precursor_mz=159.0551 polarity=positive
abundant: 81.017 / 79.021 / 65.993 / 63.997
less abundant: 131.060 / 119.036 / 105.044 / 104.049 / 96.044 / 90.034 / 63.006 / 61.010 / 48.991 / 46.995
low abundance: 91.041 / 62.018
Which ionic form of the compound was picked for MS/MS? [M+H-H2O]+. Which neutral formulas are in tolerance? C9H8N2O2 (-1.1 ppm), C4H9ClN6 (+3.8 ppm). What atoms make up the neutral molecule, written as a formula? C9H8N2O2. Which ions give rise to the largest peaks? 131.060 C8H7N2+. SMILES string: Cc1nc(C(=O)O)c2ccccn12. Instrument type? Orbitrap ID-X. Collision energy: 45% (normalized).
